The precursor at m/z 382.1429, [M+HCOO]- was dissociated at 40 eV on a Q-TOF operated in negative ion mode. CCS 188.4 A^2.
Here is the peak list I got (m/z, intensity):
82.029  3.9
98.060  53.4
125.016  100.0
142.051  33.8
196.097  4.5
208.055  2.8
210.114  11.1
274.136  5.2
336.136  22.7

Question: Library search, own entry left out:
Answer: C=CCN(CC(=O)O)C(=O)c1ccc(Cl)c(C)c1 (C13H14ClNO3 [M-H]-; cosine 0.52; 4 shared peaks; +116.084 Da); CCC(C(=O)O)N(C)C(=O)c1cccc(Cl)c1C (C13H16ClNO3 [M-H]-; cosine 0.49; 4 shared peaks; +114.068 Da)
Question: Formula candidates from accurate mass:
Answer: C18H24ClNO3 (+0.7 ppm), C16H20FN3O4 (+2.7 ppm), C14H20ClN7O (+8.6 ppm); 49 CHNOPSFCl formulas within 10 ppm
Question: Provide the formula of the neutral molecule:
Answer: C18H24ClNO3
Question: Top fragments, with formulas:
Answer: 142.051 C6H8NO3-, 125.016 C7H6Cl-, 98.060 C5H8NO-
Question: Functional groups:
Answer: lactone; amide; benzene ring; aryl chloride
Question: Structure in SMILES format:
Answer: CC(C)C(C)(Cc1ccc(Cl)cc1)NC(=O)CC1COC(=O)C1
Question: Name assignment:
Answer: N-[1-(4-chlorophenyl)-2,3-dimethylbutan-2-yl]-2-(5-oxooxolan-3-yl)acetamide
